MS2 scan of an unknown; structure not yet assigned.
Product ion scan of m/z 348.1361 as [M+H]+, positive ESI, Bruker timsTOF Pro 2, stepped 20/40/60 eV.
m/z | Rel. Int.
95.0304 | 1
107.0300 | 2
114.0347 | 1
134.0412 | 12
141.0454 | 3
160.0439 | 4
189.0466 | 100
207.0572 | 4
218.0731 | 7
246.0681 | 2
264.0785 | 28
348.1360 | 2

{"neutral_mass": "347.1281", "precursor_ion": "C17H19FN3O4+", "fragments": "264.0785 C12H11FN3O3+, 218.0731 C11H9FN3O+, 189.0466 C10H6FN2O+, 160.0439 C9H5FN2+", "formula": "C17H18FN3O4", "rdbe": "10", "groups": "carboxylic acid; amide; benzene ring; pyrazole; aryl fluoride", "smiles": "O=C(O)CN(C(=O)c1ccn(-c2ccccc2F)n1)C1CCOCC1"}
